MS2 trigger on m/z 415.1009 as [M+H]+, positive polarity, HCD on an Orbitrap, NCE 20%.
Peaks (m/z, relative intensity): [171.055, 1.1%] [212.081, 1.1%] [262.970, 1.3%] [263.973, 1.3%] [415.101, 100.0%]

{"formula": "C20H13F3N4O3", "rdbe": "15", "smiles": "O=C(Cc1nnc(-c2ccc3ncccc3c2)o1)Nc1ccc(OC(F)(F)F)cc1"}
